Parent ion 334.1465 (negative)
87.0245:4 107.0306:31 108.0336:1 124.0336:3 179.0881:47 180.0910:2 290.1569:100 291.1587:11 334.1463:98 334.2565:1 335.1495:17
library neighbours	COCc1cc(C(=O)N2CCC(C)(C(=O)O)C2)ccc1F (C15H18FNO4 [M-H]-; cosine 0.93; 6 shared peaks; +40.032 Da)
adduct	[M-H]-
candidate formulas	C13H25F4NO2S (-1.3 ppm), C18H22FNO4 (+1.5 ppm), C15H27Cl2N3O (+2.0 ppm), C16H19F2N5O (-5.9 ppm); 40 CHNOPSFCl formulas within 10 ppm
formula	C18H22FNO4
neutral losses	CO2 (carbon dioxide) to 290.1569
smiles	O=C(O)C1CCCN(C(=O)c2ccc(F)c(COCC3CC3)c2)C1
name	1-{3-[(cyclopropylmethoxy)methyl]-4-fluorobenzoyl}piperidine-3-carboxylic acid
instrument	Bruker timsTOF Pro 2
collision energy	20/40/60 eV combined
ccs	178.7
